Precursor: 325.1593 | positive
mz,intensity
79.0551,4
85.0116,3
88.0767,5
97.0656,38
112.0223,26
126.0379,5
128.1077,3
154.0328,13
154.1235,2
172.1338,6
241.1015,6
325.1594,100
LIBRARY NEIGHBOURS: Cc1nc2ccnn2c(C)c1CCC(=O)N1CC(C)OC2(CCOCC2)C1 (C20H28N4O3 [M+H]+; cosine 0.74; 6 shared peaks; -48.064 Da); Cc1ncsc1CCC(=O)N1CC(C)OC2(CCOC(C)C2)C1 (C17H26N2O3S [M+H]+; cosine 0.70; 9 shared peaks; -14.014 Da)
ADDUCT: [M+H]+
FORMULA: C16H24N2O3S
SMILES: Cc1ncsc1CCC(=O)N1CC(C)OC2(CCCOC2)C1
INSTRUMENT: Bruker timsTOF Pro 2
COLLISION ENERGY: 20/40/60 eV combined
CCS: 179.5
